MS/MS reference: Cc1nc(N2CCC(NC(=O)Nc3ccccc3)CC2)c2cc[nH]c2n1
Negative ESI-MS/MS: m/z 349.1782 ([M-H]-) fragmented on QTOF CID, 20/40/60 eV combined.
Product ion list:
92.051 7, 105.046 2, 146.060 8, 147.068 4, 159.068 8, 171.068 3, 173.083 4, 213.115 6
230.141 100, 256.121 12, 349.179 6
Ion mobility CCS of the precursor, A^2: 181.7
